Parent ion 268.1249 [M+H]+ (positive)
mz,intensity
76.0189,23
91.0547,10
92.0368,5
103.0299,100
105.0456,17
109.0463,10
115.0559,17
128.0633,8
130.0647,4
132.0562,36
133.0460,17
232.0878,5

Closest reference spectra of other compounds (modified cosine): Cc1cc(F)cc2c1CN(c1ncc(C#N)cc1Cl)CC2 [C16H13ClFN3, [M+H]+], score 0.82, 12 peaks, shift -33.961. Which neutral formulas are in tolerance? C10H22ClN3OS (+1.5 ppm), C16H14FN3 (+1.7 ppm), C9H22N3O2PS (+2.2 ppm), C15H19ClFN (-5.2 ppm), C8H13N9O2 (-6.0 ppm); 16 CHNOPSFCl formulas within 10 ppm. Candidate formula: C16H14FN3. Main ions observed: 133.0460 C9H6F+, 132.0562 C7H6N3+, 115.0559 C9H7+, 109.0463 C7H6F+, 105.0456 C6H5N2+, 103.0299 C6H3N2+, 91.0547 C7H7+, 76.0189 C5H2N+. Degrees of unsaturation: 11. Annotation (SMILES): Cc1cc(F)cc2c1CN(c1ccc(C#N)cn1)CC2. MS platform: Bruker timsTOF Pro 2. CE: 60 eV. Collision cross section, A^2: 166.3.
